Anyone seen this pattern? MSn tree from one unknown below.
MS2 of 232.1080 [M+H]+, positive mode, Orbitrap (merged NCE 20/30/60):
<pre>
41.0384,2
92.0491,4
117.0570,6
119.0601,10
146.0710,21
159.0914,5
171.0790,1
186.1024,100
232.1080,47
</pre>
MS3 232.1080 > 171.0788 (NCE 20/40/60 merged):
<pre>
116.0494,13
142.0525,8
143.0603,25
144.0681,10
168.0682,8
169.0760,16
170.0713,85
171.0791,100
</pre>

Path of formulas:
C12H14N3O2+ -(C2H5O2)-> C10H9N3+
1. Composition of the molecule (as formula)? C12H13N3O2
2. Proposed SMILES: Cc1cnc2c(c1)c(C1CC1)nn2CC(=O)O
